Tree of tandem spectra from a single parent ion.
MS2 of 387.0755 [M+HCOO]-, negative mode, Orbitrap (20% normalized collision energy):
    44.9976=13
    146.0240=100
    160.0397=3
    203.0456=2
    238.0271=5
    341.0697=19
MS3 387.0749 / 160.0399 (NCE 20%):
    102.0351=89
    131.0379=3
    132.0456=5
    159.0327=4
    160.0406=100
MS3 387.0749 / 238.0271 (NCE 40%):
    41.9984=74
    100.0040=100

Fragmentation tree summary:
C19H16ClN2O5-, minus C10H10ClNO3 gives C9H6NO2-
C19H16ClN2O5-, minus C8H7NO2 gives C11H9ClNO3-
Proposed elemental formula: C18H15ClN2O3. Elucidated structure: N#Cc1ccc(C(=O)OCC(=O)NCCc2ccc(Cl)cc2)cc1.
